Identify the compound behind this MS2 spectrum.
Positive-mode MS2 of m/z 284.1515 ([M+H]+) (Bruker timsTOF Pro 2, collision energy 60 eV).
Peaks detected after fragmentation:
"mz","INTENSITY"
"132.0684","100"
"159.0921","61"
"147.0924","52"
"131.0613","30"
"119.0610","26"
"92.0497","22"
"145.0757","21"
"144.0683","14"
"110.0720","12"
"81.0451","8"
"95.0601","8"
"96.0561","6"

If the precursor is [M+H]+, then M = 284.1515 - 1.0073 = 283.1442 Da.
We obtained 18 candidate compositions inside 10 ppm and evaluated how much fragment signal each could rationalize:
C12H18FN5O2 -0.8 ppm, 100%
C7H19ClFN9 +2.2 ppm, 73%
C13H22N3O2P -2.6 ppm, 100%
C15H17N5O +3.2 ppm, 100%
C12H21N5OS -8.7 ppm, 100%
Parsimony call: C15H17N5O (+3.2 ppm, RDBE 10) beats C12H18FN5O2, which covers the fragments equally but needs more heteroatom kinds.
Subformula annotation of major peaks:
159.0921 C10H11N2+, loss of C5H7N3O
147.0924 C9H11N2+, loss of C6H7N3O
145.0757 C9H9N2+, loss of C6H9N3O
144.0683 C9H8N2+, loss of C6H10N3O
132.0684 C8H8N2+, loss of C7H10N3O
131.0613 C8H7N2+, loss of C7H11N3O
119.0610 C7H7N2+, loss of C8H11N3O
110.0720 C5H8N3+, loss of C10H10N2O
81.0451 C4H5N2+, loss of C11H13N3O
Fragment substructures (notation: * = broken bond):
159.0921 *Cn1c(CC)nc2ccccc21
147.0924 *n1c(CC)nc2ccccc21
145.0757 *n1c(CC)nc2ccccc21
144.0683 *n1c(CC)nc2ccccc21
All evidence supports C15H17N5O with the connectivity CCc1nc2ccccc2n1CC(=O)Nc1cnn(C)c1.
